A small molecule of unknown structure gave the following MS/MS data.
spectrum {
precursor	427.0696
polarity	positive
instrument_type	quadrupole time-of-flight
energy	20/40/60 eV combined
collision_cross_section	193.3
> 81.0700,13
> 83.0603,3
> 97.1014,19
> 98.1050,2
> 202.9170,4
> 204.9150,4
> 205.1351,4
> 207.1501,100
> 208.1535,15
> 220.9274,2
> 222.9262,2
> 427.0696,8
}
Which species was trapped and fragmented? [M+H]+
Which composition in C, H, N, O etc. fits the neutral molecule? C18H23BrN2O3S
Predicted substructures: benzene ring, aryl bromide
Resolved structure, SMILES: CC1CCC(Cc2nc(C(C)(C)S(=O)(=O)c3ccc(Br)cc3)no2)C1
